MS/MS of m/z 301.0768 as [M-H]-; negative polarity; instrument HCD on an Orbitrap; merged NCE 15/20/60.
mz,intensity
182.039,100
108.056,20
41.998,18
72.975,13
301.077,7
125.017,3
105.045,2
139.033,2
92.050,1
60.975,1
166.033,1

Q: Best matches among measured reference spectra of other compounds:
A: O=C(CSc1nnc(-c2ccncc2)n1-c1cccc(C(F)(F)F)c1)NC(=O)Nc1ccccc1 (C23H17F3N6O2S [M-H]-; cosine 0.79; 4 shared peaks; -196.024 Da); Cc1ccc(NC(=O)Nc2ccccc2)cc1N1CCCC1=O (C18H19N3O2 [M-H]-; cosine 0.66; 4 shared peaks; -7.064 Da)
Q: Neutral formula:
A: C14H14N4O2S
Q: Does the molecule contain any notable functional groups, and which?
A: amide; imide; urea; thioether; benzene ring
Q: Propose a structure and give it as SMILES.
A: C(Sc1ccc(C)nn1)C(=O)NC(=O)Nc1ccccc1
